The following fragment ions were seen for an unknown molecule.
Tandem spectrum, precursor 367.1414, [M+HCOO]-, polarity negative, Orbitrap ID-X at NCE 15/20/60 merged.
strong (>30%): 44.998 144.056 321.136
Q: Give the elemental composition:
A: C18H18N4O2
Q: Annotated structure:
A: c1(OC)ccc(C(=O)NCCn2ccnc2-c2cccnc2)cc1
